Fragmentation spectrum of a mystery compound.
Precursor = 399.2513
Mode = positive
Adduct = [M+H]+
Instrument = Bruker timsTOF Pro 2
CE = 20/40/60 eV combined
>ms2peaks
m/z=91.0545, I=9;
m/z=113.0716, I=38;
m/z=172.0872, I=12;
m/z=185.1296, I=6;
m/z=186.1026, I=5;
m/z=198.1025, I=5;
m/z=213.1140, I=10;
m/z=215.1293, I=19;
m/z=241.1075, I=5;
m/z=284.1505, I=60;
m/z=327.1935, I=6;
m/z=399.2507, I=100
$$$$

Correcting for [M+H]+, the parent compound comes out at 399.2513 - 1.0073 = 398.2440 Da.
Q: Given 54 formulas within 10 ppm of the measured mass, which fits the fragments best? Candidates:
C21H30N6O2 +2.5 ppm, 100%
C20H34N2O6 +5.9 ppm, 88%
C18H36F2N2O3S +6.4 ppm, 86%
Highest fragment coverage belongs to C21H30N6O2, which deviates by +2.5 ppm and has RDBE 10.
Assign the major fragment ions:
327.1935 C17H23N6O+, loss of C4H8O
284.1505 C15H18N5O+, loss of C6H13NO
215.1293 C12H15N4+, loss of C9H16N2O2
213.1140 C12H13N4+, loss of C9H18N2O2
198.1025 C12H12N3+, loss of C9H19N3O2
185.1296 C9H17N2O2+, loss of C12H14N4
172.0872 C10H10N3+, loss of C11H21N3O2
113.0716 C5H9N2O+, loss of C16H22N4O
91.0545 C7H7+, loss of C14H24N6O2; benzyl/tropylium
Fragments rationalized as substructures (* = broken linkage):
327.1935 *CCN(*)CCNC(=O)N1CCn2c(Cc3ccccc3)nnc2C1
284.1505 *CCNC(=O)N1CCn2c(Cc3ccccc3)nnc2C1
215.1293 *N1CCn2c(Cc3ccccc3)nnc2C1
213.1140 *N1CCn2c(Cc3ccccc3)nnc2C1
So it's CC1(C)COCCN1CCNC(=O)N1CCn2c(Cc3ccccc3)nnc2C1, which fits C21H30N6O2.
